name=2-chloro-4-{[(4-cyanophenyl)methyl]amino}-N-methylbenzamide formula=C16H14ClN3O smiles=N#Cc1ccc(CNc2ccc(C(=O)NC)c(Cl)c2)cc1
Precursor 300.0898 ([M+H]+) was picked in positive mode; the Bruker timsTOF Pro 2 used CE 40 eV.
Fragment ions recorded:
strong (>30%): 116.050
medium (5-30%): 89.039 269.048
weak (<5%): 140.027 152.998
